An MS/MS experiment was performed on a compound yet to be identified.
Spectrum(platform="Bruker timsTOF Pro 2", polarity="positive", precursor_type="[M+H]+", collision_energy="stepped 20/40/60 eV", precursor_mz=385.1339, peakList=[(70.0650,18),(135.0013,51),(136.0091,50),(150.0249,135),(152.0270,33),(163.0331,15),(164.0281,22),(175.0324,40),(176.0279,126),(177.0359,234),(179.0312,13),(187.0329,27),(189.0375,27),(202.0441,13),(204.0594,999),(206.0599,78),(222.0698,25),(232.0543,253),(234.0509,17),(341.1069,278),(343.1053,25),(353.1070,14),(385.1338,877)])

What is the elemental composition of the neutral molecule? C19H20N4O3S. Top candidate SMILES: c1(N2CCCC2C(=O)Nc2ccc(OCOC)cc2)ncnc2sccc12. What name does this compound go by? N-[4-(methoxymethoxy)phenyl]-1-{thieno[2,3-d]pyrimidin-4-yl}pyrrolidine-2-carboxamide.
